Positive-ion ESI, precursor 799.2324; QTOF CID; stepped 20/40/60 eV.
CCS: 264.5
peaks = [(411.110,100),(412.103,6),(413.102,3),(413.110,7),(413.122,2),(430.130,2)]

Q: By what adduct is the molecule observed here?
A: [2M+Na]+
Q: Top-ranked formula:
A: C18H20N4O4S
